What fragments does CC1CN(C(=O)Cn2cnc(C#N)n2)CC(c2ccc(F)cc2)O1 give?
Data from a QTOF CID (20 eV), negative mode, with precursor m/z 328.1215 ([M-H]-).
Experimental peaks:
large, 30-100%: 107.037	133.016	137.041	151.026	328.122
medium, 5-30%: 93.021	105.021	106.029	125.041	190.073	227.073
small, 0-5%: 95.030	150.019	204.088	301.110
